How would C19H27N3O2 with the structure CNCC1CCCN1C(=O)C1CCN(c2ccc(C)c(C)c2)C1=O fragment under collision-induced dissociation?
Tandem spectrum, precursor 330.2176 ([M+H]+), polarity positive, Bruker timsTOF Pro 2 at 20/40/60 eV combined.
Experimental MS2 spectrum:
dominant (> 30 %): [84.082 [C5H10N+] 115.124 [C6H15N2+] 216.103 [C13H14NO2+] 299.177 [C18H23N2O2+] 330.219 [C19H28N3O2+]]
intermediate (5–30 %): [105.071 [C8H9+] 152.108 [C9H14NO+] 188.108 [C12H14NO+] 312.208 [C19H26N3O+]]
minor (≤ 5 %): [132.081 [C9H10N+] 144.082 [C10H10N+] 145.089 [C10H11N+] 146.061 [C9H8NO+] 158.061 [C10H8NO+] 160.113 [C11H14N+] 201.079 [C12H11NO2+]]
CCS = 186.1
